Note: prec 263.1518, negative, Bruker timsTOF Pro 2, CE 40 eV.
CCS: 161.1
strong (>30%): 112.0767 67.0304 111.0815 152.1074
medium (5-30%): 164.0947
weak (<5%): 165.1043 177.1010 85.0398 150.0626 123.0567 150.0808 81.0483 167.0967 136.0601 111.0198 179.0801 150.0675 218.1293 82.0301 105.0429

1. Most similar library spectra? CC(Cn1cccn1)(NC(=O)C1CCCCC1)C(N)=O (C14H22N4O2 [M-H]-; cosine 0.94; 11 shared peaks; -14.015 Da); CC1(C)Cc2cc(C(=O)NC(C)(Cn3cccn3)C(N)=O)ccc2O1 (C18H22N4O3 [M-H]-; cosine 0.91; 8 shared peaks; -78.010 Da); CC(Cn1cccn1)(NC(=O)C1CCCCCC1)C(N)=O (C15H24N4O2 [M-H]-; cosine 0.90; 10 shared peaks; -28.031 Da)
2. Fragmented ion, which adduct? [M-H]-
3. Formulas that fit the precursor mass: C13H20N4O2 (+1.7 ppm), C13H28OS2 (+3.5 ppm), C12H25ClN2O2 (-5.2 ppm); 7 CHNOPSFCl formulas within 10 ppm
4. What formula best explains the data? C13H20N4O2
5. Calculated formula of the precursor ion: C13H19N4O2-
6. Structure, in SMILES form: CC(Cn1cccn1)(NC(=O)C1CCCC1)C(N)=O
